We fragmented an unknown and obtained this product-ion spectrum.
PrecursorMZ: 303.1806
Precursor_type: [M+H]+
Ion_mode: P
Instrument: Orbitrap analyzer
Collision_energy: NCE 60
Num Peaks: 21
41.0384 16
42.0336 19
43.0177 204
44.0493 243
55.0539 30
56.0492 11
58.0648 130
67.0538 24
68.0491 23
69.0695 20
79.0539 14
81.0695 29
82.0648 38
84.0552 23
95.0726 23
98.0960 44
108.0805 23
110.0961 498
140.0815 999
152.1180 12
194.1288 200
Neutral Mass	302.1743
Precursor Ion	C16H23N4O2+
Formula	C16H22N4O2
Smiles	Cc1cccc(OCC2CCCN(Cc3noc(C)n3)C2)n1
